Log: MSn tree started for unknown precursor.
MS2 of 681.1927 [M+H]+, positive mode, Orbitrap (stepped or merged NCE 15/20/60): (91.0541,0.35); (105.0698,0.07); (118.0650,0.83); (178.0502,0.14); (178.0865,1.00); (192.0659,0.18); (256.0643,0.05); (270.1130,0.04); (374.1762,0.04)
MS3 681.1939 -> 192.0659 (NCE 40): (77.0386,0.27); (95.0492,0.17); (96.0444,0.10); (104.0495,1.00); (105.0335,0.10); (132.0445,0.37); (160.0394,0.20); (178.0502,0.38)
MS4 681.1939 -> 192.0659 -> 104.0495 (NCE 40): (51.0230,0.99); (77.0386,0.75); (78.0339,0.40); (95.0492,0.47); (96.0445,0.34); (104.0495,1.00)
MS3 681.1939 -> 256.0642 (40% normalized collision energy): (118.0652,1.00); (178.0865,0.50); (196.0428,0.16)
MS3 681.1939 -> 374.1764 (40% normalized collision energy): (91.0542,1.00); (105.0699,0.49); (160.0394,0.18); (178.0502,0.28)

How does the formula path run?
C34H37N2O9S2+ -(C23H23NO5S)-> C11H14NO4S+
{"formula": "C34H36N2O9S2", "smiles": "COC(=O)CN(c1ccc(CN(c2ccc(OCc3ccc(C)cc3)c(C(=O)OC)c2)S(=O)(=O)Cc2ccccc2)cc1)S(C)(=O)=O", "name": "PTP1B-IN-2"}
